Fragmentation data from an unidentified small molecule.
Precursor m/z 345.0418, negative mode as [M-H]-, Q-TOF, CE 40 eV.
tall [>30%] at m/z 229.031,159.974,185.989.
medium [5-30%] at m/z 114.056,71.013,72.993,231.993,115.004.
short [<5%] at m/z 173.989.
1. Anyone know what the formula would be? C14H16Cl2N2O4
2. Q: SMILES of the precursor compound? O=C(O)COCC(=O)N1CCN(c2ccc(Cl)c(Cl)c2)CC1
